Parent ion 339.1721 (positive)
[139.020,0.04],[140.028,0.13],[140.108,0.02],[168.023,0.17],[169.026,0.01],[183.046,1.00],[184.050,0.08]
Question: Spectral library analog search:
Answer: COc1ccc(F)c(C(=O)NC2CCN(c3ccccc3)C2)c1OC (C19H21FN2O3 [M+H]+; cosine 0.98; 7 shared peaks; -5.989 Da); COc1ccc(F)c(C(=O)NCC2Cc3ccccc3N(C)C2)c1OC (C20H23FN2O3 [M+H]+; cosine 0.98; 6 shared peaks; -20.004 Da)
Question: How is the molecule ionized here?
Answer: [M+H]+
Question: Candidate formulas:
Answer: C10H20F6N6 (-1.6 ppm), C17H23FN2O4 (+1.9 ppm), C17H23F5O (-6.2 ppm), C15H23ClN6O (+7.8 ppm); 44 CHNOPSFCl formulas within 10 ppm
Question: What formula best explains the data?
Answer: C17H23FN2O4
Question: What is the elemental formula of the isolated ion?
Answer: C17H24FN2O4+
Question: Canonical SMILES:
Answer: COc1ccc(F)c(C(=O)N2CCC3OCCN(C)C3C2)c1OC
Question: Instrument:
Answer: Bruker timsTOF Pro 2
Question: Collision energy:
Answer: 40 eV
Question: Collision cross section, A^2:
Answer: 179.5
